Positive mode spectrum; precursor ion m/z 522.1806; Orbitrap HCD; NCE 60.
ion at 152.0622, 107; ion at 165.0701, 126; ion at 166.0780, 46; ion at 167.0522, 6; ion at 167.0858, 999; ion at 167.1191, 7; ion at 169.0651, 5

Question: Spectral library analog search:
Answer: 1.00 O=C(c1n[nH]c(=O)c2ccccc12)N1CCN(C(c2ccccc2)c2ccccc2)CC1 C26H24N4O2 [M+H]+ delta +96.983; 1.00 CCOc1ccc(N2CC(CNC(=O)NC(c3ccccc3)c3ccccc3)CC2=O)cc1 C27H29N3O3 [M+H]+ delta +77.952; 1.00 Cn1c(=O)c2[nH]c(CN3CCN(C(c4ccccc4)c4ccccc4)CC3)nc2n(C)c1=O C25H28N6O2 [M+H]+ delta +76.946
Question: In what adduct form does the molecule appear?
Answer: [M+H]+
Question: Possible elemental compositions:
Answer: C28H28ClN3O5 (+3.0 ppm), C13H31F3N5O11P (+4.5 ppm), C12H31ClF3N9O6S (-4.9 ppm); 207 CHNOPSFCl formulas within 5 ppm
Question: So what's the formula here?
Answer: C28H28ClN3O5
Question: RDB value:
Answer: 16
Question: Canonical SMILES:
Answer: Clc1ccc(NC(=O)COCC(=O)N2CCN(C(c3ccccc3)c3ccccc3)CC2)c(C(=O)O)c1
